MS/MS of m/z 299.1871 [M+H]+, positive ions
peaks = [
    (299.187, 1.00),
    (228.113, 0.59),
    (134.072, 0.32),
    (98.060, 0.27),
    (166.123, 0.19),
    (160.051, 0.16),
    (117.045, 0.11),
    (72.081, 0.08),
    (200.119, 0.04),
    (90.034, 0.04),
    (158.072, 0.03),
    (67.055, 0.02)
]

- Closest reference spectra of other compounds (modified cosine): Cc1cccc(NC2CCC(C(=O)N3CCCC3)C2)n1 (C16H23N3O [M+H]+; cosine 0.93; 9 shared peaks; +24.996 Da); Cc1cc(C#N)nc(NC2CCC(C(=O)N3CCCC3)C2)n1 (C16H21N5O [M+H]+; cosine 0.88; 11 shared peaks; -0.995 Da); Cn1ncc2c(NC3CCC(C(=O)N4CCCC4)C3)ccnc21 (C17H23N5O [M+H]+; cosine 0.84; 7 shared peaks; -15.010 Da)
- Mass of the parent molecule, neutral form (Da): 298.1794
- Neutral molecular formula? C17H22N4O
- Fragment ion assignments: 228.113 C13H14N3O+, 200.119 C12H14N3+, 166.123 C10H16NO+, 134.072 C7H8N3+, 117.045 C7H5N2+, 98.060 C5H8NO+, 90.034 C6H4N+, 72.081 C4H10N+
- Translate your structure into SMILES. Cc1cc(C#N)cc(NC2CCC(C(=O)N3CCCC3)C2)n1
- Instrument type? Bruker timsTOF Pro 2
- Collision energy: 20/40/60 eV combined
- CCS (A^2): 174.8
